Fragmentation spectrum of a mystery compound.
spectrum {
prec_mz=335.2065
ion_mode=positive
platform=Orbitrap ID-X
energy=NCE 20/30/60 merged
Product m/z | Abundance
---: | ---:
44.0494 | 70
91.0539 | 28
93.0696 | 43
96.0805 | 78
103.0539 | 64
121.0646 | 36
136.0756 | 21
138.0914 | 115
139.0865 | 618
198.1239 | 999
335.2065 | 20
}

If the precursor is [M+H]+, then M = 335.2065 - 1.0073 = 334.1992 Da.
The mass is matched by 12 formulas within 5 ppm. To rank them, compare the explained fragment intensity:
C17H26N4O3 -3.8 ppm, 100%
C11H27N8O2P -0.7 ppm, 97%
C10H23FN10O2 +0.8 ppm, 97%
C15H28F2N4S -3.1 ppm, 59%
Formula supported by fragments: C17H26N4O3, -3.8 ppm, RDBE 7.
Assigned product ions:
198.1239 C9H16N3O2+, loss of C8H11NO
139.0865 C7H11N2O+, loss of C10H16N2O2
138.0914 C8H12NO+, loss of C9H15N3O2
103.0539 C8H7+, loss of C9H20N4O3
96.0805 C6H10N+, loss of C11H17N3O3
93.0696 C7H9+, loss of C10H18N4O3
44.0494 C2H6N+, loss of C15H21N3O3
The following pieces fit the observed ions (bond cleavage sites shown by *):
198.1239 *C(=O)NC1CCN(CC(=O)NC)CC1
138.0914 *N1CCC(c2ccco2)C1
96.0805 *CN1CCC(*)CC1
We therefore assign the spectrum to CNC(=O)CN1CCC(NC(=O)N2CCC(c3ccco3)C2)CC1, a compound of formula C17H26N4O3.
The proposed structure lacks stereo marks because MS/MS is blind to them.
